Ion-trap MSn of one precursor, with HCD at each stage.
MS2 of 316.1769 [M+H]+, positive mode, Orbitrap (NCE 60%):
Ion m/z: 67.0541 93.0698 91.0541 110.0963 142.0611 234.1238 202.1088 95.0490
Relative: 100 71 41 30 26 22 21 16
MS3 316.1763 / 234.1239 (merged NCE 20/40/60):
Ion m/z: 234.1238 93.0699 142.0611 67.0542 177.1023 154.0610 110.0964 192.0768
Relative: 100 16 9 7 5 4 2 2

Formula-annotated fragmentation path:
C16H22N5O2+, minus C4H6N2 gives C12H16N3O2+
1. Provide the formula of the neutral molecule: C16H21N5O2
2. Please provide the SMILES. Cc1cnn(C2CC3CCC(C2)N3c2cc(=O)n(C)c(=O)[nH]2)c1
